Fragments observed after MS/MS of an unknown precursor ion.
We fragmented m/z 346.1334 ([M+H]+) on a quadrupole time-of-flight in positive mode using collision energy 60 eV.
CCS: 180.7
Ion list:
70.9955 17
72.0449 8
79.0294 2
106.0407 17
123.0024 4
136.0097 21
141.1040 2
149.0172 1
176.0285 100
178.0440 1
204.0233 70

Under [M+H]+, neutral M equals 346.1334 - 1.0073 = 345.1261 Da.
Taking C16H19N5O2S from the 65 candidates at 10 ppm (+0.5 ppm error, RDBE 10).
Product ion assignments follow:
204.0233 C9H6N3OS+, loss of C7H14N2O
176.0285 C8H6N3S+, loss of C8H14N2O2
136.0097 C6H4N2S+, loss of C10H16N3O2
123.0024 C5H3N2S+, loss of C11H17N3O2
72.0449 C3H6NO+, loss of C13H14N4OS
Compound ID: N,N-dimethyl-1-[4-methyl-2-(pyrimidin-2-yl)-1,3-thiazole-5-carbonyl]pyrrolidine-2-carboxamide; molecular formula C16H19N5O2S; SMILES Cc1nc(-c2ncccn2)sc1C(=O)N1CCCC1C(=O)N(C)C
